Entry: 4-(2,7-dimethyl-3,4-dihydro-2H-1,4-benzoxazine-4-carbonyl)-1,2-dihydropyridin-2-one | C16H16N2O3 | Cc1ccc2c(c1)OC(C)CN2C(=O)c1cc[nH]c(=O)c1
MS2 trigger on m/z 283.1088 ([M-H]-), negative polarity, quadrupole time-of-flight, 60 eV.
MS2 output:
> 30 %: [93.023,121.053,148.040]
5–30 %: [94.032,122.062]
≤ 5 %: [106.042,108.044,118.030,133.075,150.058,162.093]
